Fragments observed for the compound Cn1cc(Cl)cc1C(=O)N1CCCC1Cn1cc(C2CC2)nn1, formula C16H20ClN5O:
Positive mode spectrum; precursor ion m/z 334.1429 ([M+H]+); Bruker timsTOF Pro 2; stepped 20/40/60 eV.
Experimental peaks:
Major, over 30%: 142.006 / 225.080 | Moderate, 5 to 30%: 114.011 | Minor, up to 5%: 78.035 / 87.000 / 128.027
